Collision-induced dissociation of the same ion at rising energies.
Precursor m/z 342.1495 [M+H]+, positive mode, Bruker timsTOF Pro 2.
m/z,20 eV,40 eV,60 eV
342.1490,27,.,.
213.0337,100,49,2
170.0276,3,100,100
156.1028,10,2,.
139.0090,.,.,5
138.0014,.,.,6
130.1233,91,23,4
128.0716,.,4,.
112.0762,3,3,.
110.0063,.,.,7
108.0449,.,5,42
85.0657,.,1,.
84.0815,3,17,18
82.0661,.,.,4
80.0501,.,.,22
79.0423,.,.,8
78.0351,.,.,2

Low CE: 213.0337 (C8H9N2O3S+) most intense. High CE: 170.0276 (C7H8NO2S+) most intense.
1. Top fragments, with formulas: 213.0337 C8H9N2O3S+, 170.0276 C7H8NO2S+, 156.1028 C8H14NO2+, 130.1233 C7H16NO+, 108.0449 C6H6NO+, 84.0815 C5H10N+, 80.0501 C5H6N+
2. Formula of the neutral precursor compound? C15H23N3O4S
3. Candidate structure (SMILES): O=C(NCc1ncccc1S(C)(=O)=O)N1CCC(COCC)C1
